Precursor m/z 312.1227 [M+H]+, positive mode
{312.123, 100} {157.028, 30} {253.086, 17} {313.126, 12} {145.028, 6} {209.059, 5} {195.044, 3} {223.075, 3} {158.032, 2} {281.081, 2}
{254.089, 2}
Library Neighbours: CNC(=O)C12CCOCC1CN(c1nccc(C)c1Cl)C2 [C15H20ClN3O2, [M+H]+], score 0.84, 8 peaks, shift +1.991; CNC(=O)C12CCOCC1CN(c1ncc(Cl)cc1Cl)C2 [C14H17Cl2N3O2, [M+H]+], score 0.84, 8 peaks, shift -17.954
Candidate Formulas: C10H18F5NO4 (-0.6 ppm), C13H18ClN5O2 (+1.7 ppm), C11H19F6NS (+3.8 ppm), C12H23Cl2N3O2 (-4.2 ppm); 42 CHNOPSFCl formulas within 10 ppm
Formula: C13H18ClN5O2
Precursor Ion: C13H19ClN5O2+
Fragments: 253.086 C11H14ClN4O+; 209.059 C9H10ClN4+
Smiles: CNC(=O)C12CCOCC1CN(c1ncnc(N)c1Cl)C2
Name: (3aR,7aR)-2-(6-amino-5-chloropyrimidin-4-yl)-N-methyl-octahydropyrano[3,4-c]pyrrole-7a-carboxamide
Instrument: Bruker timsTOF Pro 2
Collision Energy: 20/40/60 eV combined
Ccs: 173.3
